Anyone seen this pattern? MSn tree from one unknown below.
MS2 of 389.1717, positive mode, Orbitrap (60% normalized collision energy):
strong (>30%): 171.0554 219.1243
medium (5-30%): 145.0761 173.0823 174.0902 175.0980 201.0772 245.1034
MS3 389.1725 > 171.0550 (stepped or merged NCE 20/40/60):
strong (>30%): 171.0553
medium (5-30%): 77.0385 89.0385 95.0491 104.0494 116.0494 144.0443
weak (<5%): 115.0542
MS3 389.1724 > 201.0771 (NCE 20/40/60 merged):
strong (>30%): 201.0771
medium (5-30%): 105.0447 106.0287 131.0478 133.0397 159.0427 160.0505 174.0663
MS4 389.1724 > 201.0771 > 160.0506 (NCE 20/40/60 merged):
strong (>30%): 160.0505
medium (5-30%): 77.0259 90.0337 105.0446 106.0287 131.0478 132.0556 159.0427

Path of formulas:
C21H21N6O2+ -(C11H14N4O)-> C10H7N2O+
C21H21N6O2+ -(C11H12N2O)-> C10H9N4O+ -(C2H3N)-> C8H6N3O+
adduct	[M+H]+
formula	C21H20N6O2
smiles	O=C(Nc1ccc2nc(N3CCOCC3)[nH]c2c1)c1cn[nH]c1-c1ccccc1
